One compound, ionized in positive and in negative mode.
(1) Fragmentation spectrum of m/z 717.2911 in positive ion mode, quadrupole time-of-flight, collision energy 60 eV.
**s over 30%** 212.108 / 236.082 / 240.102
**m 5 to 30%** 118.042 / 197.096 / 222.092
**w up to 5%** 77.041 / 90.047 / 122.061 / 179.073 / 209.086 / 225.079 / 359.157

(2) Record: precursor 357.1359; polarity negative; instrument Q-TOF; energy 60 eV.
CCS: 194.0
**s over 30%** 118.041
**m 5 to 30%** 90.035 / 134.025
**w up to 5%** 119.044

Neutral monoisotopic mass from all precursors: 358.1419 from 717.2911 as [2M+H]+, 358.1432 from 357.1359 as [M-H]-.
What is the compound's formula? C21H18N4O2. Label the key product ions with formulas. from the [2M+H]+ precursor, 240.102 C15H14NO2+, 236.082 C14H10N3O+, 222.092 C15H12NO+, 212.108 C14H14NO+, 118.042 C6H4N3+. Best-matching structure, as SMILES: COc1ccccc1NC(=O)c1ccc(Cn2nnc3ccccc32)cc1.
